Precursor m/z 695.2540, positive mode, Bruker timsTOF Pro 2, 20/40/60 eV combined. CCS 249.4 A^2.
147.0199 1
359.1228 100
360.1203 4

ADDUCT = [2M+Na]+
FORMULA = C17H16N6O2
GROUPS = amide; pyridine; piperidine; pyrimidine
SMILES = C(=O)(c1cccnc1)N1CCCCC1c1nc(-c2ncccn2)no1
